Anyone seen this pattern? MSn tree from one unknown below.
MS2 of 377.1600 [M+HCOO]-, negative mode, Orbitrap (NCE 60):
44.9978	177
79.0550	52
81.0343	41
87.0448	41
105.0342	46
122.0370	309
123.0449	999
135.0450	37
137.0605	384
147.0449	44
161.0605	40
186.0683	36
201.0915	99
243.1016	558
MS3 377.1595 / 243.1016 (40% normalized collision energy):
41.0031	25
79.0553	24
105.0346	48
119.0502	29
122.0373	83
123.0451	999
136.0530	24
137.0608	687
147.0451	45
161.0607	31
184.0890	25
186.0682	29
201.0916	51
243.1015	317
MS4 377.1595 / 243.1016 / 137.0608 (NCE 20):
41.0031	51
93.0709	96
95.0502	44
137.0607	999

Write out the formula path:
C20H25O7-, minus C5H10O4 gives C15H15O3-, minus C7H6O gives C8H9O2-
{"formula": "C19H24O5", "class": "Diphenylethers", "smiles": "Cc1cc(O)cc(Oc2cc(C)c(CC(O)C(C)(C)O)c(O)c2)c1"}
